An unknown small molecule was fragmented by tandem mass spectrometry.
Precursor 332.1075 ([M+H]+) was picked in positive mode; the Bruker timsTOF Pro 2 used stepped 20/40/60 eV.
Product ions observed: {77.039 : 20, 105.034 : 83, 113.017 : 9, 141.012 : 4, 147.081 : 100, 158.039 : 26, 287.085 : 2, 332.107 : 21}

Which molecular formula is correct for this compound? C16H17N3O3S. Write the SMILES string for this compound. NC(=O)Cc1csc(NC(=O)C2(c3ccccc3)CCCO2)n1. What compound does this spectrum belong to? N-[4-(carbamoylmethyl)-1,3-thiazol-2-yl]-2-phenyloxolane-2-carboxamide.
